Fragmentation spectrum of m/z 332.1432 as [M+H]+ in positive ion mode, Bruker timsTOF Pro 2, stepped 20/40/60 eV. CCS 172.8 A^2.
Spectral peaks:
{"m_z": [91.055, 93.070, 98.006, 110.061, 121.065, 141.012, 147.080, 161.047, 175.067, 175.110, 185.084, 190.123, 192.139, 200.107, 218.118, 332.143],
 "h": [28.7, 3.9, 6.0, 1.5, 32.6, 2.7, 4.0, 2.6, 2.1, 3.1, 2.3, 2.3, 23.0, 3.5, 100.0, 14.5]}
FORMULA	C17H21N3O2S
GROUPS	methoxy, urea, benzene ring, pyrrolidine, thiazole
SMILES	C(c1ccccc1OC)C1CCCN1C(=O)NCc1cscn1
